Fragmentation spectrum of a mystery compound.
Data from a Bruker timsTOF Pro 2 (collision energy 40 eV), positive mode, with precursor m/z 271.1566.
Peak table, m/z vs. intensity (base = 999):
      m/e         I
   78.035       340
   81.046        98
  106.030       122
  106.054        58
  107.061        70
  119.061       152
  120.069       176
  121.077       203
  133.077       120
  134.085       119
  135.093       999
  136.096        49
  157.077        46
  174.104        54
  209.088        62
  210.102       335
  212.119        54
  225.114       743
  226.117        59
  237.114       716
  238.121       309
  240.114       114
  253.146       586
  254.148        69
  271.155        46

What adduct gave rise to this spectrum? [M+H]+
Composition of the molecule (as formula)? C15H18N4O
Compound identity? N-({5H,6H,7H,8H-imidazo[1,2-a]pyridin-7-yl}methyl)-N-methylpyridine-2-carboxamide
Can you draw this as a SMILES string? CN(CC1CCn2ccnc2C1)C(=O)c1ccccn1
